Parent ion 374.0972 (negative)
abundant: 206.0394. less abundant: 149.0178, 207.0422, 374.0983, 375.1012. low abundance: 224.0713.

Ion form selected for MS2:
[M-H]-
Top-ranked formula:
C21H17N3O2S
What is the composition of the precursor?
C21H16N3O2S-
Product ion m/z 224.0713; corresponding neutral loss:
C7H6N2S
Inferred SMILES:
O=C(Cc1cccc2ccccc12)NCC(=O)Nc1nc2ccccc2s1
Instrument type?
Bruker timsTOF Pro 2
Collision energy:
20 eV
Collision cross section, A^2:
192.4
